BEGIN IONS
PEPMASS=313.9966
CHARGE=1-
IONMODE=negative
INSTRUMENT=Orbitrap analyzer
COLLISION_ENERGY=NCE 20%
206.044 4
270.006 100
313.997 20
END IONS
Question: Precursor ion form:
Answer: [M-H]-
Question: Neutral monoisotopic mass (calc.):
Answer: 315.0035
Question: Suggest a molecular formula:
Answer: C12H10FNO4S2
Question: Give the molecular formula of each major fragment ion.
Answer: 270.006 C11H9FNO2S2-
Question: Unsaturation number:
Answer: 8
Question: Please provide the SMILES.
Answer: Cc1ccc(F)c(NS(=O)(=O)c2ccsc2)c1C(=O)O
